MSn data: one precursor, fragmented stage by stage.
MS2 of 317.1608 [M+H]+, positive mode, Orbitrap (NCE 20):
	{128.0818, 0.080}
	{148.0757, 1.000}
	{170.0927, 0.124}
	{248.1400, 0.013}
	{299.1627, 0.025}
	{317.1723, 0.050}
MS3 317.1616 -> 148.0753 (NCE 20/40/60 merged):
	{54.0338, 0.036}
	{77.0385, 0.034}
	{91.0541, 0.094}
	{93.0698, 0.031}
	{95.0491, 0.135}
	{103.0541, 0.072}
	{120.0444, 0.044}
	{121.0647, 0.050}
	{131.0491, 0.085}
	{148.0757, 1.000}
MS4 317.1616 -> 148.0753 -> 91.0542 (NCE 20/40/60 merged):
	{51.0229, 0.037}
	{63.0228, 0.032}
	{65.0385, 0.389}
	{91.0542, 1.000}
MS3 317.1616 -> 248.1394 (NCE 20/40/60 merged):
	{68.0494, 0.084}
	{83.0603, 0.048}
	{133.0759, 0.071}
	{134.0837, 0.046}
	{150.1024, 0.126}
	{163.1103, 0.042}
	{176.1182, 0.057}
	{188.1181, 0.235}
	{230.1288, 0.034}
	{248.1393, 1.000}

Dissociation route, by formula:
C16H21N4O3+ -(C7H11N3O2)-> C9H10NO+ -(C2H3NO)-> C7H7+
C16H21N4O3+ -(C3H3NO)-> C13H18N3O2+
Formula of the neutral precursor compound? C16H20N4O3. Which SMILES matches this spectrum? CC(=O)NC(C)(C)c1noc(C2NCCOc3ccccc32)n1.
